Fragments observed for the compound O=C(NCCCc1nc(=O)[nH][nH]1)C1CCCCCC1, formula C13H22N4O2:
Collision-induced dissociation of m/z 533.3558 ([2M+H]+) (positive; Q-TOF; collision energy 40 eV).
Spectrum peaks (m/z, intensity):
(97.1019,24) <C7H13+>
(125.0952,3) <C8H13O+>
(126.0665,14) <C5H8N3O+>
(143.0936,79) <C5H11N4O+>
(249.1717,2) <C13H21N4O+>
(267.1827,100) <C13H23N4O2+>
Collision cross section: 240.0
